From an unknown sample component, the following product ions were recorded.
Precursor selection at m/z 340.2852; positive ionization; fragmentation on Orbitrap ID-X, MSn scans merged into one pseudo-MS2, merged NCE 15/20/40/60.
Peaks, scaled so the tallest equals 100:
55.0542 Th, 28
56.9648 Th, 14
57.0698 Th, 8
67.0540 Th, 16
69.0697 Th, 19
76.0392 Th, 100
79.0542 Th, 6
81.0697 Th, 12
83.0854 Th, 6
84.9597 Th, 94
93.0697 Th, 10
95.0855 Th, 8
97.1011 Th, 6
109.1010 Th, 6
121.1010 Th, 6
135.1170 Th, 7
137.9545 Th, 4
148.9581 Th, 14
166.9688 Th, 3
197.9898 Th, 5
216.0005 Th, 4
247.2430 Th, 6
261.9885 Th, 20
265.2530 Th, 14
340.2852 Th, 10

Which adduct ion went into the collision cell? [M+H]+. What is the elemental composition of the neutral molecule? C20H37NO3. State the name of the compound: N-oleoylglycine. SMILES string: CCCCCCCCC=CCCCCCCCC(=O)NCC(=O)O.
